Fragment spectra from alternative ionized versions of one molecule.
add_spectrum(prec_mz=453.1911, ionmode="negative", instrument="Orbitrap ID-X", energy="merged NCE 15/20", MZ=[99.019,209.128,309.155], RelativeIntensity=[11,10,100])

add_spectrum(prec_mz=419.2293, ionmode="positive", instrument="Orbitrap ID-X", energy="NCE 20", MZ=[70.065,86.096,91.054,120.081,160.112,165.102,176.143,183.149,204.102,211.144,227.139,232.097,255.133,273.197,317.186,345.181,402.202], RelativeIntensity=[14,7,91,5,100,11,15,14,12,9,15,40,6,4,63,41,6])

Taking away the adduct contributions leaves 418.2217 from 453.1911 as [M+Cl]-; 418.2220 from 419.2293 as [M+H]+.
{"formula": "C21H30N4O5", "smiles": "CC(C)CC(NC(=O)C1CCCN1C(=O)OCc1ccccc1)C(=O)NCC(N)=O", "name": "Z-Pro-leu-gly-NH2"}
